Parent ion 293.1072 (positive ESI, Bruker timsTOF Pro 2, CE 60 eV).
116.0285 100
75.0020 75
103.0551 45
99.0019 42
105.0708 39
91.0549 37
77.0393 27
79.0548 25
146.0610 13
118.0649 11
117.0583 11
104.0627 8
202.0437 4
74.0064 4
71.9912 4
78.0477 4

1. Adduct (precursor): [M+H]+
2. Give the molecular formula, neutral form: C13H16N4O2S
3. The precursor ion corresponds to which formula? C13H17N4O2S+
4. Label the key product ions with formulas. 116.0285 C3H6N3S+; 105.0708 C8H9+; 103.0551 C8H7+; 99.0019 C3H3N2S+; 91.0549 C7H7+
5. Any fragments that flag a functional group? 91.0549 = benzyl/tropylium, 77.0393 = phenyl
6. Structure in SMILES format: COCc1cccc(CNC(=O)Nc2nnc(C)s2)c1
